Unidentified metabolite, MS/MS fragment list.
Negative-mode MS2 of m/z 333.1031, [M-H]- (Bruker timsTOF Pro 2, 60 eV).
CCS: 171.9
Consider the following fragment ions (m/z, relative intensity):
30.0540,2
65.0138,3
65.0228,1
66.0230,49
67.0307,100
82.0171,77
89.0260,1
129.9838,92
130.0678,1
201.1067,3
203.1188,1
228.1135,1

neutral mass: 334.1100
precursor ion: C15H17N4O3S-
fragments: 129.9838 C3H2N2O2S-, 67.0307 C3H3N2-, 66.0230 C3H2N2-
formula: C15H18N4O3S
rdbe: 9
groups: amide; aniline nitrogen; sulfonamide; benzene ring; piperidine; pyrazole
smiles: O=C(c1cccc(NS(=O)(=O)c2cn[nH]c2)c1)N1CCCCC1
